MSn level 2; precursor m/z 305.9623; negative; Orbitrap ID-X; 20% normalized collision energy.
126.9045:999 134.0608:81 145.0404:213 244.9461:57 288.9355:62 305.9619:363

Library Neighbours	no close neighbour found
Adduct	[M-H]-
Formula	C9H10INO3
Fragments	288.9355 C9H6IO3-, 134.0608 C8H8NO-, 126.9045 I-
Diagnostic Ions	126.9045 = iodide
Np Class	Amino acids and Peptides; Small peptides; Aminoacids
Smiles	Oc1ccc(CC(N)C(=O)O)cc1I
Name	3-Iodo-L-tyrosine
Main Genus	Homo
